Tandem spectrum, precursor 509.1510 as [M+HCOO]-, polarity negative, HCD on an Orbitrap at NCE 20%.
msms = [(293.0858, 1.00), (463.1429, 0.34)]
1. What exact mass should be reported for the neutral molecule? 464.1530
2. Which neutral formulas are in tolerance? C19H28O13 (-0.4 ppm), C14H25N8O8P (-1.1 ppm), C25H30Cl2O4 (+1.5 ppm), C16H26ClF5N6S (-4.4 ppm), C19H30ClF4O4P (+4.7 ppm); 148 CHNOPSFCl formulas within 5 ppm
3. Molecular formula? C19H28O13
4. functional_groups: phenol; alcohol; methoxy; glycoside; benzene ring
5. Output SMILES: COc1cc(OC2OC(COC3OCC(O)(CO)C3O)C(O)C(O)C2O)cc(OC)c1O
